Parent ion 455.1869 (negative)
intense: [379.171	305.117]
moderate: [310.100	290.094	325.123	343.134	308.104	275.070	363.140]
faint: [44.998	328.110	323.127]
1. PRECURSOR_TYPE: [M+HCOO]-
2. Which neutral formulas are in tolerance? C22H32Cl2N2O (-1.2 ppm), C20H30N2O5S (+2.8 ppm), C22H28F2O5 (-4.3 ppm); 62 CHNOPSFCl formulas within 5 ppm
3. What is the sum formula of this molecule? C22H28F2O5
4. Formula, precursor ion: C23H29F2O7-
5. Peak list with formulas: 379.171 C21H25F2O4-
6. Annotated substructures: ketone; alcohol; steroid-type tetracycle
7. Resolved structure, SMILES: CC1CC2C3CC(F)C4=CC(=O)C=CC4(C)C3(F)C(O)CC2(C)C1(O)C(=O)CO
8. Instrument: Orbitrap ID-X
9. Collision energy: stepped or merged NCE 20/30/60
